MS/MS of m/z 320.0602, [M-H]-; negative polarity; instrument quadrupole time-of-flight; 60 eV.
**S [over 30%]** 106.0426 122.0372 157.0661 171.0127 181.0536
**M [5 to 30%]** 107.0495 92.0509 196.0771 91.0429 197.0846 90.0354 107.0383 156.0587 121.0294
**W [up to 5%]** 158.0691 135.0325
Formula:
C15H15NO5S
Assigned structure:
COc1ccc(S(=O)(=O)Nc2ccc(C(=O)O)cc2)cc1C
